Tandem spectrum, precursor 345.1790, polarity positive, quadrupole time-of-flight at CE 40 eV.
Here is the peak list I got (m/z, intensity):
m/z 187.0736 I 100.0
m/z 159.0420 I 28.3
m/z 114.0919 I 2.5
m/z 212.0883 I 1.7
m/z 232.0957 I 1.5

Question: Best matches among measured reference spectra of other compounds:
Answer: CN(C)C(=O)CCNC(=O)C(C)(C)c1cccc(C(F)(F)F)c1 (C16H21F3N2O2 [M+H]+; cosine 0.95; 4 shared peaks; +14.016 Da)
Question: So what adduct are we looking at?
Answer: [M+H]+
Question: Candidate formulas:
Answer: C17H23F3N2O2 (+1.6 ppm), C14H24N4O6 (+6.2 ppm), C12H30ClN4O3P (-7.8 ppm), C15H31ClFO3P (+9.8 ppm); 49 CHNOPSFCl formulas within 10 ppm
Question: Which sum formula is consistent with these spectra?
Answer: C17H23F3N2O2
Question: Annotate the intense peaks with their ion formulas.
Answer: 187.0736 C10H10F3+
Question: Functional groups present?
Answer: amide, benzene ring, trifluoromethyl
Question: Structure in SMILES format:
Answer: CC(C)NC(=O)CCNC(=O)C(C)(C)c1cccc(C(F)(F)F)c1
Question: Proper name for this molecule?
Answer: 2-methyl-N-{2-[(propan-2-yl)carbamoyl]ethyl}-2-[3-(trifluoromethyl)phenyl]propanamide
